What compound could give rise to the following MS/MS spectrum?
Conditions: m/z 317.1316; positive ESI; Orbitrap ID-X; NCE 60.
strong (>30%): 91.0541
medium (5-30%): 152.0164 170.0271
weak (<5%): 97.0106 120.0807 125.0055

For [M+H]+ the neutral molecule weighs 317.1316 - 1.0073 = 316.1243.
Tolerance 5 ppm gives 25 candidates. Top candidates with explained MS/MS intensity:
C17H20N2O2S -0.7 ppm, 100%
C15H14F2N6 -1.5 ppm, 89%
C10H20N8S2 -2.9 ppm, 91%
C14H21FN2O3S -4.3 ppm, 100%
C18H21O3P +4.7 ppm, 87%
Rather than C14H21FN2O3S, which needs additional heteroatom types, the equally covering C17H20N2O2S is selected (-0.7 ppm, RDBE 9).
Annotated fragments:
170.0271 C7H8NO2S+, loss of C10H13N
152.0164 C7H6NOS+, loss of C10H15NO
125.0055 C6H5OS+, loss of C11H16N2O
91.0541 C7H7+, loss of C10H14N2O2S; benzyl/tropylium
Assign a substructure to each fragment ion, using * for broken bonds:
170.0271 *c1sc(N)c(C(=O)OCC)c1*
91.0541 *Cc1ccccc1
Compound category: Organoheterocyclic compounds / Thienopyridines
Best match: Tinoridine (C17H20N2O2S), SMILES CCOC(=O)c1c(N)sc2c1CCN(Cc1ccccc1)C2
